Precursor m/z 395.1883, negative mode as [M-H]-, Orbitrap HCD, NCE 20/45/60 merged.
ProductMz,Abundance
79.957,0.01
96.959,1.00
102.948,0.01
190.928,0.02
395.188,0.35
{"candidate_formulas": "C22H33FOS2 (-0.3 ppm), C21H29FO6 (+1.9 ppm), C21H32O5S (-3.7 ppm), C19H26F2N4O3 (-4.3 ppm); 39 CHNOPSFCl formulas within 5 ppm", "formula": "C21H32O5S", "precursor_ion": "C21H31O5S-", "diagnostic_ions": "96.959 = hydrogen sulfate", "class": "Lipids and lipid-like molecules > Steroids and steroid derivatives > Sulfated steroids", "np_class": "Terpenoids > Steroids", "smiles": "CC(=O)C1CCC2C3CC=C4CC(OS(=O)(=O)O)CCC4(C)C3CCC12C", "name": "pregnenolone sulfate", "reported_from": "Homo sapiens"}
